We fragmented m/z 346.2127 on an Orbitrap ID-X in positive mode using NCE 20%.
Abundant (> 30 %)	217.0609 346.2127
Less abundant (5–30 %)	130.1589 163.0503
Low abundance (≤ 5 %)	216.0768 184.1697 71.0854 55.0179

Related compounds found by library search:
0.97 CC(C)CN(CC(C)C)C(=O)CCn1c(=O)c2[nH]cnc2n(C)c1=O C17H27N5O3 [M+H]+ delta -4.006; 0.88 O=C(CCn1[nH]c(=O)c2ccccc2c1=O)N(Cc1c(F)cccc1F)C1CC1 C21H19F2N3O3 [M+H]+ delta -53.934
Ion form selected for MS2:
[M+H]+
MolecularFormula:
C19H27N3O3
Degrees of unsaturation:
8
Substructures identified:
amide, benzene ring, pyrimidine
Enter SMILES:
CCCCC(CC)CNC(=O)CCn1c(=O)[nH]c2ccccc2c1=O
